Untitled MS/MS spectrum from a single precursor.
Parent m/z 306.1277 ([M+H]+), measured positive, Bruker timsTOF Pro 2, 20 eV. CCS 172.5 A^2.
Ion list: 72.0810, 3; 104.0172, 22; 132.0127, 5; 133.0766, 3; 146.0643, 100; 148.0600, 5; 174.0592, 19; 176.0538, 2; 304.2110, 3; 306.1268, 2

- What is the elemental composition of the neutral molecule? C15H19N3O2S
- Annotation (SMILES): C(=O)(CSCc1nc(-c2ccccc2C)no1)NC(C)C
